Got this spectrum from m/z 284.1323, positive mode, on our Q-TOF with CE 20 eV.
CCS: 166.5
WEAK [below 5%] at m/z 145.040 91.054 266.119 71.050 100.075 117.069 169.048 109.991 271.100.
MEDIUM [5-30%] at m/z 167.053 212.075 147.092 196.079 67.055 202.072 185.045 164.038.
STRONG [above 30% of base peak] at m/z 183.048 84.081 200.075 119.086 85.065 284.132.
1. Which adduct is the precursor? [M+H]+
2. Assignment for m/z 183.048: C9H11O2S+
3. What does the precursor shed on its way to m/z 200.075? C5H8O
4. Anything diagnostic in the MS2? 91.054 = benzyl/tropylium
5. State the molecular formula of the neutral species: C14H21NO3S
6. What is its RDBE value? 5
7. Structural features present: sulfonamide; benzene ring
8. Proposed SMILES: CC(C)c1ccc(S(=O)(=O)NCC2CCCO2)cc1
